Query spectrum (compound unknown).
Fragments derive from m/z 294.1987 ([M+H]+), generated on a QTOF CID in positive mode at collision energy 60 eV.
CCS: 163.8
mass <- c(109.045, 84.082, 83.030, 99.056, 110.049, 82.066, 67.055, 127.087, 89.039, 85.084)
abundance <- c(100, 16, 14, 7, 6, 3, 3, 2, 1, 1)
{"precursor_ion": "C16H25FN3O+", "formula": "C16H24FN3O", "name": "4-{[4-(2-fluorophenyl)butan-2-yl]amino}piperidine-1-carboxamide", "smiles": "C1CC(NC(C)CCc2ccccc2F)CCN1C(N)=O"}
